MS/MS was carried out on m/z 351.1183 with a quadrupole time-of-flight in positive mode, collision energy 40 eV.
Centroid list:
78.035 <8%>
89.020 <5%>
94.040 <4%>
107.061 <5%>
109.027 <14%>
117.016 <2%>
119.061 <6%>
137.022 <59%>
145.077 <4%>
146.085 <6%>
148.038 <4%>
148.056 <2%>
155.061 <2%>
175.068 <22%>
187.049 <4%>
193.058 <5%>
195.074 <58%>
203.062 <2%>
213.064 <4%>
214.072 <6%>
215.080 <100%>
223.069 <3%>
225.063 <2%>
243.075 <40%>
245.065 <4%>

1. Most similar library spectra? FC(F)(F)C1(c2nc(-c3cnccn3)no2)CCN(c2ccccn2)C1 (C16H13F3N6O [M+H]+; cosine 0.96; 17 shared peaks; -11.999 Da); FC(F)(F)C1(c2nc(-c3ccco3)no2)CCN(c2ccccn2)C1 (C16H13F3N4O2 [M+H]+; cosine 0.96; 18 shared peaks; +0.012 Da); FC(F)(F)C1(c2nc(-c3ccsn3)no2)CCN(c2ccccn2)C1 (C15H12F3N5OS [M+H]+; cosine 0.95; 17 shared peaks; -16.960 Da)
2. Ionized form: [M+H]+
3. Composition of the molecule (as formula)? C15H13F3N6O
4. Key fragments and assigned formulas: 215.080 C10H10F3N2+, 193.058 C7H8F3N2O+, 109.027 C4H4F3+
5. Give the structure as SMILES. FC(F)(F)C1(c2nc(-c3ncc[nH]3)no2)CCN(c2ccccn2)C1
